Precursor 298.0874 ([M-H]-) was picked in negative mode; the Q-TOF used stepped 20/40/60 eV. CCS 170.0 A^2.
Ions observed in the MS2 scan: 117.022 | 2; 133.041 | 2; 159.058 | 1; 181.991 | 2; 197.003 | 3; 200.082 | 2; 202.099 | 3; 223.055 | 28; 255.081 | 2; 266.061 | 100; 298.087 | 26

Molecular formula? C12H17N3O4S. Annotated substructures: methoxy, secondary amine, sulfonamide, carbamate, benzene ring, pyrrolidine. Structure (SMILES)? COC(=O)Nc1ccc(S(=O)(=O)NC2CCNC2)cc1.
